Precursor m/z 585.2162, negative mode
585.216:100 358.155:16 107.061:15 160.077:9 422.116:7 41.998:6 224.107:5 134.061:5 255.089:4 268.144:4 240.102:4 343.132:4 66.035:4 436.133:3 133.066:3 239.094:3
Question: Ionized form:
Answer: [M-H]-
Question: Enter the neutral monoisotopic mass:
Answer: 586.2250
Question: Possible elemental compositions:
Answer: C17H35N10O11P (+1.8 ppm), C32H34N4O5S (-2.6 ppm), C18H42ClF2N8O3PS2 (+3.3 ppm); 324 CHNOPSFCl formulas within 5 ppm
Question: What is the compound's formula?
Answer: C32H34N4O5S
Question: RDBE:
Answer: 18
Question: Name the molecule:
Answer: Orexin 2 Receptor Agonist
Question: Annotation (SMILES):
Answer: c1c(-c2cccc(C(=O)N(C)C)c2)ccc(OC)c1S(=O)(=O)Nc1cccc(NCCNC(=O)c2cccc(C)c2)c1
Question: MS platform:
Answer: Orbitrap ID-X, MSn scans merged into one pseudo-MS2
Question: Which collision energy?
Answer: merged NCE 20/40/60
